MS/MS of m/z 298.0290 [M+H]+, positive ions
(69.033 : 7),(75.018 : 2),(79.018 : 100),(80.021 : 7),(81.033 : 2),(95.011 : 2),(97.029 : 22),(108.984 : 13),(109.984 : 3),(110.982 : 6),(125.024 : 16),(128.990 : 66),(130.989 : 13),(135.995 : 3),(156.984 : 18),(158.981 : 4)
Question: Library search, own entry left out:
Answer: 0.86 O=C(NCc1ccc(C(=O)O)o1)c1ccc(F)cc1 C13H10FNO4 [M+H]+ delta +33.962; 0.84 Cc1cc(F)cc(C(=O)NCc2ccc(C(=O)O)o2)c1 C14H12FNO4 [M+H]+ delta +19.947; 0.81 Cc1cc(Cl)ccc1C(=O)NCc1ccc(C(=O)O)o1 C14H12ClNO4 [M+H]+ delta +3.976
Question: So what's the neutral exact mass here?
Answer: 297.0204
Question: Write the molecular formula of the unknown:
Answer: C13H9ClFNO4
Question: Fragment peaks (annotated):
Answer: 128.990 C6H3ClF+, 97.029 C5H5O2+, 79.018 C5H3O+
Question: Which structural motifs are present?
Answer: carboxylic acid; amide; benzene ring; furan; aryl fluoride; aryl chloride
Question: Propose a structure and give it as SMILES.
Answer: O=C(O)c1ccc(CNC(=O)c2cccc(F)c2Cl)o1
Question: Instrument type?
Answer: Bruker timsTOF Pro 2
Question: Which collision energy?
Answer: 60 eV
Question: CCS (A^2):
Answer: 161.0
